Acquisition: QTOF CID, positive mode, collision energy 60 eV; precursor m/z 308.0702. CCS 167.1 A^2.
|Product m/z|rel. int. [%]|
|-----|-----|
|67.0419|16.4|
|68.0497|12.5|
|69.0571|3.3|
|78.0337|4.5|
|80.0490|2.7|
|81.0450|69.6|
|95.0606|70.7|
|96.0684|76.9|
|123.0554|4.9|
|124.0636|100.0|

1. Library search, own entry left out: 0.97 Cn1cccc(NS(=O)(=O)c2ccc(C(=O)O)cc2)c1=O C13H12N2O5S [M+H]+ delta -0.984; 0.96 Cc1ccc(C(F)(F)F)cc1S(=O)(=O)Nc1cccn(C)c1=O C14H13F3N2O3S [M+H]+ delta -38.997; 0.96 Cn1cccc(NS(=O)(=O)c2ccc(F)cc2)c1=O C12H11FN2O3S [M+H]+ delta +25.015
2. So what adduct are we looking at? [M+H]+
3. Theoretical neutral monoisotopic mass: 307.0627
4. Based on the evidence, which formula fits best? C13H13N3O4S
5. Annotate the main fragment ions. 124.0636 C6H8N2O+, 96.0684 C5H8N2+, 95.0606 C5H7N2+, 81.0450 C4H5N2+, 67.0419 C4H5N+
6. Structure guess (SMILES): Cn1cccc(NS(=O)(=O)c2ccc(C(N)=O)cc2)c1=O
